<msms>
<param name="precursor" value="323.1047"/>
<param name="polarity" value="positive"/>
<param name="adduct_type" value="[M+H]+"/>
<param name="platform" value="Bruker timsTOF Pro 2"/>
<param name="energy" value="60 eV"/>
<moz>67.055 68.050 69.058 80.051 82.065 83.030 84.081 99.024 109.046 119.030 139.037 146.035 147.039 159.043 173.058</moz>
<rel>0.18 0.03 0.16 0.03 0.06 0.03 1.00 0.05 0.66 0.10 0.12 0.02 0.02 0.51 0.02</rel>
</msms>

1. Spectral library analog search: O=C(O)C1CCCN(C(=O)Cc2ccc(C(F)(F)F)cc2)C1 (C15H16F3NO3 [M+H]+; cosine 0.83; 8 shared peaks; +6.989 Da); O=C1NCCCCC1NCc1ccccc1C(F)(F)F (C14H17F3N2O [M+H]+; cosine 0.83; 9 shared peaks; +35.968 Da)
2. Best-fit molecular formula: C13H17F3N2O2S
3. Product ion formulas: 159.043 C8H6F3+; 84.081 C5H10N+; 67.055 C5H7+
4. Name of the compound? N-(2-amino-1-cyclopropylethyl)-4-methyl-3-(trifluoromethyl)benzene-1-sulfonamide
5. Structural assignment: Cc1ccc(S(=O)(=O)NC(CN)C2CC2)cc1C(F)(F)F
